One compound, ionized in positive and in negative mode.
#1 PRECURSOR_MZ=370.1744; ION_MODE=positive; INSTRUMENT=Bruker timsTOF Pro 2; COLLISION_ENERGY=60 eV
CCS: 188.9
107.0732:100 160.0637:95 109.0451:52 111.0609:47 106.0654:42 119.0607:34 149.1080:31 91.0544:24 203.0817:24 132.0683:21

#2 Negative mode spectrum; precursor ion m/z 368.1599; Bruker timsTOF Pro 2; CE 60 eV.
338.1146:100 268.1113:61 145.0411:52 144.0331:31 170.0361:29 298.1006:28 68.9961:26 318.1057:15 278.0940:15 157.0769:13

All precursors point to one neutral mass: 369.1671 from 370.1744 as [M+H]+; 369.1672 from 368.1599 as [M-H]-.
Q: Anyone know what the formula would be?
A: C18H22F3N3O2
Q: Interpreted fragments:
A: from the [M+H]+ precursor, 119.0607 C7H7N2+, 111.0609 C7H8F+, 109.0451 C7H6F+, 107.0732 C7H9N+, 106.0654 C7H8N+
Q: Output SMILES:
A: CC1C(=O)Nc2cc(C(=O)NC(C3CCCC3)C(F)(F)F)ccc2N1C
